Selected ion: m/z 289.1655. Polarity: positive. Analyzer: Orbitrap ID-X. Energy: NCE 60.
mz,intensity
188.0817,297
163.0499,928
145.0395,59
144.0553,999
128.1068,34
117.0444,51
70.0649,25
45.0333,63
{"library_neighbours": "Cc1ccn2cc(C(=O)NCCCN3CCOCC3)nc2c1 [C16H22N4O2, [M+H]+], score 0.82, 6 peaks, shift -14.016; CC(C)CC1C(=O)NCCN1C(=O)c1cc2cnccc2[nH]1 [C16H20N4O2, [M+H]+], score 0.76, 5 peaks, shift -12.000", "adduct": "[M+H]+", "formula": "C15H20N4O2", "rdbe": "8", "smiles": "C1(C)COCCN1CCNC(=O)c1cn2ccccc2n1"}
